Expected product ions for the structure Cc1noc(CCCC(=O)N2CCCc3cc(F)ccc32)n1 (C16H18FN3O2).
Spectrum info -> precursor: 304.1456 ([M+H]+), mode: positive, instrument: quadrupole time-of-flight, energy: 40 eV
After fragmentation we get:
206.0985, 13 = C12H13FNO+
178.0662, 7 = C10H9FNO+
153.0663, 100 = C7H9N2O2+
152.0877, 84 = C9H11FN+
150.0720, 8 = C9H9FN+
125.0715, 82
124.0563, 75 = C7H7FN+
111.0558, 17 = C5H7N2O+
97.0767, 26 = C5H9N2+
96.0450, 15
83.0247, 27
82.0660, 6 = C5H8N+
82.0537, 13 = C4H6N2+
80.0502, 11
69.0343, 11 = C4H5O+
68.0509, 8 = C4H6N+
CCS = 170.0
